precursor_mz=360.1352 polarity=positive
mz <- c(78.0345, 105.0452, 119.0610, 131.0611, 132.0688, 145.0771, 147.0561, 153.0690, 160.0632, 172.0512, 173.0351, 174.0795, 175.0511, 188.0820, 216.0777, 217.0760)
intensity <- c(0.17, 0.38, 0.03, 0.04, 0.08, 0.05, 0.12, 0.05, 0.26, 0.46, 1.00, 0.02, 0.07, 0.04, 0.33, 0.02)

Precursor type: [M+H]+. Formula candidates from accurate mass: C11H18FN9O2S (-2.5 ppm), C21H17N3O3 (+2.6 ppm), C19H19F2N3S (+3.2 ppm), C14H14FN9O2 (+6.9 ppm), C15H28Cl2FNOS (+7.4 ppm); 85 CHNOPSFCl formulas within 10 ppm. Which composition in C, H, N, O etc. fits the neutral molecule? C21H17N3O3. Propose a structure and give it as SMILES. O=C(NCCOc1cccc2ccccc12)c1cnc2ccccn2c1=O. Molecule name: N-[2-(naphthalen-1-yloxy)ethyl]-4-oxo-4H-pyrido[1,2-a]pyrimidine-3-carboxamide. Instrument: Bruker timsTOF Pro 2. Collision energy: 40 eV. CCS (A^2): 171.5.
